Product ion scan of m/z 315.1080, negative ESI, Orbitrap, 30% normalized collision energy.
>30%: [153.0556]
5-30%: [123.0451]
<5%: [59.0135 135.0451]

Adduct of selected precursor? [M-H]-
Exercise: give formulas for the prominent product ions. 153.0556 C8H9O3-, 123.0451 C7H7O2-
Can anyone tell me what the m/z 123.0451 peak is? C7H7O2-
What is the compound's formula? C14H20O8
Class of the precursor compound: Organooxygen compounds / Carbohydrates and carbohydrate conjugates
NP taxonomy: Shikimates and Phenylpropanoids / Phenylethanoids (C6-C2)
Structure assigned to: 2-Hydroxy-4-(2-hydroxyethyl)phenyl-beta-D-glucopyranoside
Top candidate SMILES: c1c(CCO)ccc(OC2OC(CO)C(O)C(O)C2O)c1O
